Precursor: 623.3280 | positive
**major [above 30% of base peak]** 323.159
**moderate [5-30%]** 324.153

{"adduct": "[2M+Na]+", "formula": "C15H20N6O", "precursor_ion": "C30H40N12NaO2+", "instrument": "Bruker timsTOF Pro 2", "collision_energy": "40 eV", "ccs": "238.5"}
